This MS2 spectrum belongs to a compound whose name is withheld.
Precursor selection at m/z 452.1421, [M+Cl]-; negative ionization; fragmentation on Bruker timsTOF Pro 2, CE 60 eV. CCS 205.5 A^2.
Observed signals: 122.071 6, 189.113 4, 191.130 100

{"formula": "C21H25ClFN5O", "smiles": "O=C(NCC1(c2ccc(F)cc2Cl)CC1)N1CCCC(c2n[nH]c(C3CC3)n2)C1"}
